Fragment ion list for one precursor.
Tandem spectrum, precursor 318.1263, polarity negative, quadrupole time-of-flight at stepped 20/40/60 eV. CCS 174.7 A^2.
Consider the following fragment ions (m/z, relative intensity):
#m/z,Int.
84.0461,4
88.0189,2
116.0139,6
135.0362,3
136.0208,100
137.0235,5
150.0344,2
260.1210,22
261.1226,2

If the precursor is [M-H]-, then M = 318.1263 + 1.0073 = 319.1336 Da.
43 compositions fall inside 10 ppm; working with C16H18FN3O3 (+1.1 ppm; RDBE 9).
Consistent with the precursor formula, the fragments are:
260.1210 C14H15FN3O-, loss of C2H2O2
136.0208 C7H3FNO-, loss of C9H14N2O2
116.0139 C7H2NO-, loss of C9H15FN2O2
84.0461 C4H6NO-, loss of C12H11FN2O2
The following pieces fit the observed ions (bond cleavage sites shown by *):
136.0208 *Oc1ccc(C#N)c(F)c1
116.0139 *Oc1ccc(C#N)c(*)c1
84.0461 *N1CCCC1=O
Best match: N#Cc1ccc(OCC(=O)NCCCN2CCCC2=O)cc1F [C16H18FN3O3]
